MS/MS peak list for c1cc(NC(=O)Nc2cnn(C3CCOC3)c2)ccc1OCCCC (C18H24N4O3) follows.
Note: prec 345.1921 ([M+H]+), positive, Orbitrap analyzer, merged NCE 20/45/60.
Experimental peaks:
345.1920 1.00,
71.0488 0.39,
180.0766 0.37,
110.0346 0.26,
84.0553 0.25,
166.1224 0.25,
110.0598 0.24,
57.0445 0.09,
154.0973 0.09,
275.1503 0.06,
108.0440 0.05,
41.0384 0.05,
150.0658 0.04,
43.0541 0.04,
219.0879 0.03,
111.0435 0.03,
92.0492 0.03,
162.0661 0.02,
124.0867 0.02
